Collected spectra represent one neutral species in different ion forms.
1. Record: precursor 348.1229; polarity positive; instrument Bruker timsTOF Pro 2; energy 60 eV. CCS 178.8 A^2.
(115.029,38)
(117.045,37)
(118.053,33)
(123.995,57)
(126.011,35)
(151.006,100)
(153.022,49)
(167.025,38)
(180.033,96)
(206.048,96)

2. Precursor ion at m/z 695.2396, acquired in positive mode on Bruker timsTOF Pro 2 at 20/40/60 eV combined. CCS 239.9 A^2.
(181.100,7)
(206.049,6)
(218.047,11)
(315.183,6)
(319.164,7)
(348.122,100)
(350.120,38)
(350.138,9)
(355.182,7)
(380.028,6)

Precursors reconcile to 347.1156 from 348.1229 as [M+H]+, 347.1162 from 695.2396 as [2M+H]+.
{"formula": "C16H18ClN5O2", "fragments": "from the [2M+H]+ precursor, 348.122 C16H19ClN5O2+; 218.047 C11H9ClN3+", "name": "1-[1-(5-chloro-3-cyano-4-methylpyridin-2-yl)azetidin-3-yl]-N-methyl-5-oxopyrrolidine-3-carboxamide", "smiles": "CNC(=O)C1CC(=O)N(C2CN(c3ncc(Cl)c(C)c3C#N)C2)C1"}
